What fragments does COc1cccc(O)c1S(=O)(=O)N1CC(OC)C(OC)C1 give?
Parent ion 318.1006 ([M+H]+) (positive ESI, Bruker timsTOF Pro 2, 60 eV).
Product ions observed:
65.0390	16	C5H5+
68.0506	100	C4H6N+
70.0657	5	C4H8N+
71.0499	20	C4H7O+
77.0399	9	C6H5+
80.0263	24	C5H4O+
83.0374	39	C4H5NO+
84.0452	11	C4H6NO+
93.0339	29	C6H5O+
95.0495	17	C6H7O+
96.0211	8	C5H4O2+
98.0603	29	C5H8NO+
100.0757	24	C5H10NO+
108.0210	69	C6H4O2+
111.0445	20	C6H7O2+
CCS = 162.7
